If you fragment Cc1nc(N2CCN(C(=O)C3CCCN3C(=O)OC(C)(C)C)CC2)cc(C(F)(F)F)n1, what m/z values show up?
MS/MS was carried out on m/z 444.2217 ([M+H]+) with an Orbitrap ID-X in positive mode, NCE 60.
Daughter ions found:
70.065   100 C4H8N+
204.074   6 C8H9F3N3+
247.116   10 C10H14F3N4+
